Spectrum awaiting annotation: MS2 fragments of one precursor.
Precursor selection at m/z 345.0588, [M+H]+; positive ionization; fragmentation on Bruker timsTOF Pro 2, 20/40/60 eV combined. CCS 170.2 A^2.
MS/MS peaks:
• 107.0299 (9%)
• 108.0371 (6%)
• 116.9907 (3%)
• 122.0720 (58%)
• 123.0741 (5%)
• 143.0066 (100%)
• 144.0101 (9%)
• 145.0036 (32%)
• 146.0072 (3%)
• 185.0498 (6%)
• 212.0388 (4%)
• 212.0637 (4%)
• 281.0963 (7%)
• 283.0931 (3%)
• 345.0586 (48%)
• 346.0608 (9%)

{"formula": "C13H14ClFN4O2S", "smiles": "O=S(=O)(Cc1cc(Cl)ccc1F)NC1CCCn2ncnc21"}
